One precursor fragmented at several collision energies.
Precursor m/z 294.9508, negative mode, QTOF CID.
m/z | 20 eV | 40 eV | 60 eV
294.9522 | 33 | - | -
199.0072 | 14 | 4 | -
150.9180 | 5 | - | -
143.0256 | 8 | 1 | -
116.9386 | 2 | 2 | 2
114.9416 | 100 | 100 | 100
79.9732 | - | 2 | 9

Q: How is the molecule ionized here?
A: [M-H]-
Q: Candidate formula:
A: C12H6Cl2N2OS
Q: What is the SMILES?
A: c1(Cl)sc(Cl)cc1C(=O)Nc1cccc(C#N)c1
